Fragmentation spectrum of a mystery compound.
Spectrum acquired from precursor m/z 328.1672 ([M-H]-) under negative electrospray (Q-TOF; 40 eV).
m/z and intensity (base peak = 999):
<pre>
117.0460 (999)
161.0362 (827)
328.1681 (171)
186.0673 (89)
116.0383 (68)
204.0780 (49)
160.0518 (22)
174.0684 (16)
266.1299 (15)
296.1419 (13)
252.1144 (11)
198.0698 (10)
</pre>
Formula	C18H23N3O3
Name	4-[3-(2-methoxycyclopentyl)morpholine-4-carbonyl]-1H-1,3-benzodiazole
Smiles	COC1CCCC1C1COCCN1C(=O)c1cccc2[nH]cnc12
